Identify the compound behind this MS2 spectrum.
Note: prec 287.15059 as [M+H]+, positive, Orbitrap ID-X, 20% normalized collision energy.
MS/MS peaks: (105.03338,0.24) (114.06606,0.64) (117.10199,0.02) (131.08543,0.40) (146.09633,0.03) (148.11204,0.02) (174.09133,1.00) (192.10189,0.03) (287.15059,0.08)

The [M+H]+ assignment implies a neutral mass of 287.15059 - 1.0073 = 286.1433 Da.
11 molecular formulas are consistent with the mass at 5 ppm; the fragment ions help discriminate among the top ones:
C15H18N4O2 +1.2 ppm, 100%
C12H19FN4O3 -2.8 ppm, 58%
C13H23N2O3P -4.6 ppm, 31%
Formula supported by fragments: C15H18N4O2, +1.2 ppm, RDBE 9.
Here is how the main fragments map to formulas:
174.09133 C11H12NO+, loss of C4H7N3O
146.09633 C10H12N+, loss of C5H7N3O2
131.08543 C10H11+, loss of C5H8N4O2
114.06606 C4H8N3O+, loss of C11H11NO
Structural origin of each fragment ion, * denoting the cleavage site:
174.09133 *C(=O)N1CCCC1c1ccccc1
146.09633 *N1CCCC1c1ccccc1
131.08543 *CCCC(*)c1ccccc1
114.06606 *NCc1noc(C)n1
Result: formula C15H18N4O2, SMILES Cc1nc(CNC(=O)N2CCCC2c2ccccc2)no1
